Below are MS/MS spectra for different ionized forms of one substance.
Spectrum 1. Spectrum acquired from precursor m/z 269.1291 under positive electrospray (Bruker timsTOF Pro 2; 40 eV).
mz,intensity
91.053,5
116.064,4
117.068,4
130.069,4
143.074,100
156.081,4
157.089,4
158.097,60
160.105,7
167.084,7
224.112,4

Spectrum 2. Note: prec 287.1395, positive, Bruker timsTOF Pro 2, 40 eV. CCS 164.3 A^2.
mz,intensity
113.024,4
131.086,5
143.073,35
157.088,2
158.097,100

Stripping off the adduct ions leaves 286.1324 from 269.1291 as [M+H-H2O]+, 286.1322 from 287.1395 as [M+H]+.
1. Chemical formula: C16H18N2O3
2. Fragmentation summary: from the [M+H]+ precursor, 158.097 C11H12N+, 143.073 C10H9N+, 113.024 C5H5O3+
3. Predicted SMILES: c12c(C)cccc1[nH]cc2CCNC(=O)C1CC1C(=O)O
